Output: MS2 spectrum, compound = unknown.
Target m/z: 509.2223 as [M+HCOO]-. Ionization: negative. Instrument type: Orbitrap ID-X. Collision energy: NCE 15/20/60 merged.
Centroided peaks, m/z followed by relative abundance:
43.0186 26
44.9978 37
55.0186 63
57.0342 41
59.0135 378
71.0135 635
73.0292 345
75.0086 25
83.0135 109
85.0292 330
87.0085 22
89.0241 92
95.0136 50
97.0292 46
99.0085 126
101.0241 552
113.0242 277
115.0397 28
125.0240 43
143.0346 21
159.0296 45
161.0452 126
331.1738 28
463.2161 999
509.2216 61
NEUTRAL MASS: 464.2258
PRECURSOR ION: C22H37O13-
FRAGMENTS: 463.2161 C21H35O11-; 101.0241 C4H5O3-; 71.0135 C3H3O2-
NEUTRAL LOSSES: CH2O2 (formic acid from the adduct) to 463.2161
DIAGNOSTIC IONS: 113.0242 = hexuronic-acid or hexose ring fragment, 59.0135 = acetate or sugar cross-ring ion
FORMULA: C21H36O11
RDBE: 4
CLASS: Lipids and lipid-like molecules > Prenol lipids > Terpene glycosides
GROUPS: alcohol, glycoside
SMILES: CC1(C)C2CC(OC3OC(COC4OCC(O)(CO)C4O)C(O)C(O)C3O)C1(C)CC2O
